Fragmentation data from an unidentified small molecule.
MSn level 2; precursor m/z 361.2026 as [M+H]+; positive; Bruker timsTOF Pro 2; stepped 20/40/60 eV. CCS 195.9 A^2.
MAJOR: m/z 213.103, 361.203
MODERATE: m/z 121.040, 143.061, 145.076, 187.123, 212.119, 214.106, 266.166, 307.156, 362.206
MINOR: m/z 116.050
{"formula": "C22H24N4O", "smiles": "CC(C)c1cc(C(=O)N(CC2CC2)c2cccnc2)nn1-c1ccccc1"}
